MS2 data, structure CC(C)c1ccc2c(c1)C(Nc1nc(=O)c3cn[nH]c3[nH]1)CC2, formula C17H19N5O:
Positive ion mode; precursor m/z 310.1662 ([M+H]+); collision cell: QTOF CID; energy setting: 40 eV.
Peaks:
[115.0550,4] C9H7+
[117.0707,59] C9H9+
[135.0310,100] C5H3N4O+
[152.0574,84] C5H6N5O+
[159.1176,28] C12H15+
Collision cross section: 174.5
